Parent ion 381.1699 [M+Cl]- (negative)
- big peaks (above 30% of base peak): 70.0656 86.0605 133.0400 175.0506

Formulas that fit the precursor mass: C18H26N4O3 (0.0 ppm), C18H34O2S2 (+1.4 ppm), C13H26F4N4O2 (+3.8 ppm), C17H30O7 (+3.9 ppm), C11H23FN10O2 (+4.5 ppm); 16 CHNOPSFCl formulas within 5 ppm. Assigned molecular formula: C18H26N4O3. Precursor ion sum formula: C18H26ClN4O3-. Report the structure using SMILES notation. CC(=O)Nc1cccc(NC(=O)N2CCCN(C(=O)C(C)C)CC2)c1. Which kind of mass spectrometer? Orbitrap ID-X. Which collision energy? NCE 60.
